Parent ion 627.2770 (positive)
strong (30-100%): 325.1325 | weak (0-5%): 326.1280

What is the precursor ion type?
[2M+Na]+
What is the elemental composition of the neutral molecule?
C17H19FN2O2
Q: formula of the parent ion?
C34H38F2N4NaO4+
Top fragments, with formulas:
325.1325 C17H19FN2NaO2+
How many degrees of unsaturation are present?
9
Instrument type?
Bruker timsTOF Pro 2
CE:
40 eV
CCS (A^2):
246.6
